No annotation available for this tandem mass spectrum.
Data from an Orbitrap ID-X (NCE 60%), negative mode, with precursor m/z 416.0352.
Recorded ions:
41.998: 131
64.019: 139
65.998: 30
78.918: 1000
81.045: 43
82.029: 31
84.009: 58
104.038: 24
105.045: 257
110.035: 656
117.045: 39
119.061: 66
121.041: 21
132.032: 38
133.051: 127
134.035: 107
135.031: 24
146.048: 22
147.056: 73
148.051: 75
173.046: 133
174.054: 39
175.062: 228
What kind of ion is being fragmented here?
[M-H]-
Fragment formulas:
175.062 C8H7N4O-; 78.918 Br-; 64.019 C4H2N-
The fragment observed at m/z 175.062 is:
C8H7N4O-
Formula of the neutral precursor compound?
C17H16BrN5O3
What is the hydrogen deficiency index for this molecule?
12
SMILES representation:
C(NC(=O)c1cnn(-c2ccc(=O)[nH]n2)c1C)C(O)c1cccc(Br)c1
